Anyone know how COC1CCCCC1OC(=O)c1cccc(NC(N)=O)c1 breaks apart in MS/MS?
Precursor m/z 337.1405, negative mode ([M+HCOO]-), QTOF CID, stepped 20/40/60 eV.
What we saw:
# +++ [30-100%]
291.135 [C15H19N2O4-]
# ++ [5-30%]
91.043 [C6H5N-] 135.032 [C7H5NO2-] 248.129 [C14H18NO3-]
CCS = 244.4
